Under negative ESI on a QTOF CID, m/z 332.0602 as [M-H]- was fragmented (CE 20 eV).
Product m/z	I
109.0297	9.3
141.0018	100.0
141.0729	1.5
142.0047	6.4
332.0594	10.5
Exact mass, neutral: 333.0671. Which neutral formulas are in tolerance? C16H15NO5S (+1.1 ppm), C11H18F3NO3S2 (-1.6 ppm), C10H13F5N3O2P (+2.8 ppm), C15H16N3O2PS (-7.8 ppm); 79 CHNOPSFCl formulas within 10 ppm. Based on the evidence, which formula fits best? C16H15NO5S. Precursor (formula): C16H14NO5S-. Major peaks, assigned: 141.0018 C6H5O2S-; 109.0297 C6H5O2-. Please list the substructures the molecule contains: ester, amide, methoxy, benzene ring, thiophene. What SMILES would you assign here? COC(=O)c1ccc(C(=O)NCC2COc3ccccc3O2)s1.
